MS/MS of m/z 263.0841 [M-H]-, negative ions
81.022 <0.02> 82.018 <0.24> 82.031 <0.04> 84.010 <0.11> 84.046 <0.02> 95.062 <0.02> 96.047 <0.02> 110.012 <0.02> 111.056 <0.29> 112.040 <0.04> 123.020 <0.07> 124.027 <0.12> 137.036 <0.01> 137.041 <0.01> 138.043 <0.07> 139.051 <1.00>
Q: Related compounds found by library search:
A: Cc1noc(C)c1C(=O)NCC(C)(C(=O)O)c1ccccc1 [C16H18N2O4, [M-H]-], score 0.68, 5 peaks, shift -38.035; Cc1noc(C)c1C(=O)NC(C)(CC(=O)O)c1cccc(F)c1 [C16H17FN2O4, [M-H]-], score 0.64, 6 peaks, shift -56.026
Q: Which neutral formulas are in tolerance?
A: C14H17O3P (-0.6 ppm), C13H13FN2O3 (+1.3 ppm), C10H14F2N2O4 (-3.0 ppm); 26 CHNOPSFCl formulas within 10 ppm
Q: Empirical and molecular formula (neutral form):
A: C13H13FN2O3
Q: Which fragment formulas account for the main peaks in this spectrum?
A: 139.051 C6H7N2O2-, 138.043 C6H6N2O2-, 124.027 C5H4N2O2-, 123.020 C5H3N2O2-, 112.040 C5H6NO2-, 111.056 C5H7N2O-, 84.010 C3H2NO2-, 82.018 C3H2N2O-
Q: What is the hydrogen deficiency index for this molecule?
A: 8
Q: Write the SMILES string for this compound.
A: O=C1NC2(CC2)C(=O)NC1Cc1ccc(O)c(F)c1
Q: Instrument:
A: Bruker timsTOF Pro 2
Q: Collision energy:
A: 40 eV
Q: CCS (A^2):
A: 160.2
